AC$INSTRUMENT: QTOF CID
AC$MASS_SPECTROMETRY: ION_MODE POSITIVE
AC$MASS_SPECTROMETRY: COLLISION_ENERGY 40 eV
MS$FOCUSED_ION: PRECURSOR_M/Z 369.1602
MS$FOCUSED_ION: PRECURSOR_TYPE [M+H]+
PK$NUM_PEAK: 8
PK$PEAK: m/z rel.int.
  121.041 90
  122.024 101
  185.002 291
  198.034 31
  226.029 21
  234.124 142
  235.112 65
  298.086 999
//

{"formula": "C16H24N4O4S", "smiles": "NS(=O)(=O)c1ccc(C(=O)N2CC(OC)CC2CN2CCCC2)cn1"}
